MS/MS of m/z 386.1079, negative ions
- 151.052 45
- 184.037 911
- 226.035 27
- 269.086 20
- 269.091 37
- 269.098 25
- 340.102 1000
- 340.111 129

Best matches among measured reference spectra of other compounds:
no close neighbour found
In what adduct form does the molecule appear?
[M+HCOO]-
MolecularFormula:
C14H14F3N5O2
Elucidated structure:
N(CCCC(N)=O)C(=O)c1cn(-c2ccccc2C(F)(F)F)nn1
Structure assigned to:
4-({1-[2-(trifluoromethyl)phenyl]-1H-1,2,3-triazol-4-yl}formamido)butanamide
Which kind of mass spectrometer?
Bruker timsTOF Pro 2
Which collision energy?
20 eV
Collision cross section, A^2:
184.7
